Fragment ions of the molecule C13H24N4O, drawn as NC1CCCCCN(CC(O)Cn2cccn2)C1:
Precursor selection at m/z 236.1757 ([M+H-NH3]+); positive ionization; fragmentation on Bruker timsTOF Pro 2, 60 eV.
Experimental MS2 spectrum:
mz,intensity
67.0544,4
69.0449,31
78.0345,5
79.0555,2
80.0495,11
81.0451,100
82.0529,4
95.0601,14
107.0598,18
125.0709,50
Ion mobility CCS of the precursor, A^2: 151.9
